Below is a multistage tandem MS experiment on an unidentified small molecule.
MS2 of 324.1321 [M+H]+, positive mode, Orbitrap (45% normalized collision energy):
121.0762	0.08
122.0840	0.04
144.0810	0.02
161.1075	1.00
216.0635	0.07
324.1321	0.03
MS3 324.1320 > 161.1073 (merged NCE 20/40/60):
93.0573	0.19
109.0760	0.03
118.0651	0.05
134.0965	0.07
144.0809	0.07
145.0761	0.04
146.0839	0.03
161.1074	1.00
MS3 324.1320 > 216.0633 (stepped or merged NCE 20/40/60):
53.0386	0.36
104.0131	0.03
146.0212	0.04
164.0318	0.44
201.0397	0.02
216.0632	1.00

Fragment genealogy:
C16H17F3N3O+ -(C6H4F3NO)-> C10H13N2+
C16H17F3N3O+ -(C6H8N2)-> C10H9F3NO+
Proposed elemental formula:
C16H16F3N3O
Enter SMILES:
Cc1cc(N2CCC(Oc3ccc(C(F)(F)F)cn3)C2)ccn1
